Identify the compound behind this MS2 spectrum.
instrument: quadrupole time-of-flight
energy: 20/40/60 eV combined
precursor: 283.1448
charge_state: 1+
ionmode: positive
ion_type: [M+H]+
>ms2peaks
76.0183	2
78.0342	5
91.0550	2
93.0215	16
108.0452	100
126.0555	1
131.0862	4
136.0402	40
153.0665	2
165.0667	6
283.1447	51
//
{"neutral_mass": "282.1368", "fragments": "165.0667 C8H9N2O2+, 136.0402 C7H6NO2+, 131.0862 C10H11+, 108.0452 C6H6NO+, 93.0215 C5H3NO+, 78.0342 C5H4N+", "formula": "C17H18N2O2", "rdbe": "10", "name": "5-methoxy-2-(3-phenylpyrrolidine-1-carbonyl)pyridine", "smiles": "COc1ccc(C(=O)N2CCC(c3ccccc3)C2)nc1"}
